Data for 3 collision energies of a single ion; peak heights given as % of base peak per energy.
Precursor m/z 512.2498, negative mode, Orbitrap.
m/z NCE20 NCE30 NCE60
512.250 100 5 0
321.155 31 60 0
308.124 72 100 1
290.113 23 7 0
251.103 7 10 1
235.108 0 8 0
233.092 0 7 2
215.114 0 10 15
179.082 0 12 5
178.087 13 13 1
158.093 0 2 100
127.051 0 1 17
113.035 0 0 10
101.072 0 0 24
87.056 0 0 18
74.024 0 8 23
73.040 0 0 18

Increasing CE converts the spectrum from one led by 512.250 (C26H34N5O6-) to one led by 158.093 (C6H12N3O2-).
By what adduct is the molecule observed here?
[M-H]-
Main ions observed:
321.155 C15H21N4O4-; 215.114 C8H15N4O3-; 179.082 C9H11N2O2-; 178.087 C10H12NO2-; 158.093 C6H12N3O2-; 127.051 C5H7N2O2-; 113.035 C4H5N2O2-; 101.072 C4H9N2O-
Predicted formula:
C26H35N5O6
What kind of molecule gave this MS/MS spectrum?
Amino acids, peptides, and analogues
Molecular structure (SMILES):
CC(NC(=O)C(N)Cc1ccc(O)cc1)C(=O)NCC(=O)N(C)C(Cc1ccccc1)C(=O)NCCO
What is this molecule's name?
DAMGO
